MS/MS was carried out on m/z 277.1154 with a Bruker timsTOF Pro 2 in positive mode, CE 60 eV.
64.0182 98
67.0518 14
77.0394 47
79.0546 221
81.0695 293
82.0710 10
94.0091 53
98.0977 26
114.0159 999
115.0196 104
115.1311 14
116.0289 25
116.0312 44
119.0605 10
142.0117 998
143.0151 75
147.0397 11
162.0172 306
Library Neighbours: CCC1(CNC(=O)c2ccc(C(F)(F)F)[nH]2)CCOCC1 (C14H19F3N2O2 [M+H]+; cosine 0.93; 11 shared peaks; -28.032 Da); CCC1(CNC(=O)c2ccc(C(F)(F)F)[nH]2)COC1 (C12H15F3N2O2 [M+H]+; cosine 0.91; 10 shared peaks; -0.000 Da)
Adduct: [M+H]+
Candidate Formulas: C10H12N8O2 (-0.7 ppm), C10H20N4OS2 (+1.0 ppm), C12H15F3N2O2 (-1.6 ppm), C18H13FN2 (+6.7 ppm), C10H20F3O3P (-7.6 ppm); 23 CHNOPSFCl formulas within 10 ppm
Formula: C12H15F3N2O2
Precursor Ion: C12H16F3N2O2+
Groups: amide; alcohol; trifluoromethyl
Name: N-{[(1R,2S)-2-hydroxycyclopentyl]methyl}-5-(trifluoromethyl)-1H-pyrrole-2-carboxamide
Smiles: O=C(NCC1CCCC1O)c1ccc(C(F)(F)F)[nH]1
